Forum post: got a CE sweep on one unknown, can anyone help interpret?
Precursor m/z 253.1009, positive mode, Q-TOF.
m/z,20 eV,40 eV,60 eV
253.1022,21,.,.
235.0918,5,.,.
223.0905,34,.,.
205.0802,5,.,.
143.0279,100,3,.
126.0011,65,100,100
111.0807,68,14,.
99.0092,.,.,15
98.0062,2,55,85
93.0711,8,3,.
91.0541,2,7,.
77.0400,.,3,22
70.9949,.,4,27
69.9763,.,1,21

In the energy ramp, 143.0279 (C5H7N2OS+) starts as the base peak and 126.0011 (C5H4NOS+) ends as it.
{"adduct": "[M+H-CH3OH]+", "fragments": "223.0905 C11H15N2OS+; 143.0279 C5H7N2OS+; 126.0011 C5H4NOS+; 111.0807 C7H11O+; 98.0062 C4H4NS+", "formula": "C13H20N2O3S", "smiles": "COC1(C(C)NC(=O)c2cc(C)sn2)CCOCC1"}
